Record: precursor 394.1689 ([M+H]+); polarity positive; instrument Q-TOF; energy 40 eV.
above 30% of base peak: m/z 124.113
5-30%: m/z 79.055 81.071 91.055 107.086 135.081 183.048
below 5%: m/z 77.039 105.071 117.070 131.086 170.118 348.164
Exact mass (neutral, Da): 393.1610. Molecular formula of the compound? C20H27NO5S. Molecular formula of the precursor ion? C20H28NO5S+. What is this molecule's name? 1-[2-(3-phenylpropanesulfonyl)acetyl]-octahydro-1H-indole-2-carboxylic acid. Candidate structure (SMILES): O=C(O)C1CC2CCCCC2N1C(=O)CS(=O)(=O)CCCc1ccccc1.
